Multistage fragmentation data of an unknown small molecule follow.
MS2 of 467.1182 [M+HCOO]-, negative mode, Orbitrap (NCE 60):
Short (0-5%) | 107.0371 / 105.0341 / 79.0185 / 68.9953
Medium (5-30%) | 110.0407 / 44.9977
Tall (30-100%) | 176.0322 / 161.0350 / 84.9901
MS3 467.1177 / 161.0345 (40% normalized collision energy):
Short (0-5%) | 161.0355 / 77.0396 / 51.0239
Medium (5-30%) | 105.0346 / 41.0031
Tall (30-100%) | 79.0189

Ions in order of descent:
C20H18F3N4O6-, minus C12H13F3N2O4 gives C8H5N2O2-
formula	C19H17F3N4O4
smiles	O=C(NCCCn1nc(-c2ccco2)ccc1=O)Nc1ccc(OC(F)(F)F)cc1
